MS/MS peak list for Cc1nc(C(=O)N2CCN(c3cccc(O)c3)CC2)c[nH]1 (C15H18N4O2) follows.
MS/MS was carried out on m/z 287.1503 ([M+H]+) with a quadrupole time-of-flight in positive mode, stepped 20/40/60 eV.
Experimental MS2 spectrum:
81.046 11 C4H5N2+
108.056 5 C5H6N3+
109.041 100 C5H5N2O+
134.061 4 C8H8NO+
136.077 23 C8H10NO+
152.082 35 C7H10N3O+
177.103 3 C10H13N2O+
178.099 6 C9H12N3O+
179.119 70 C10H15N2O+
244.109 9 C13H14N3O2+
269.141 3 C15H17N4O+
287.151 50 C15H19N4O2+
Collision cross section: 172.5
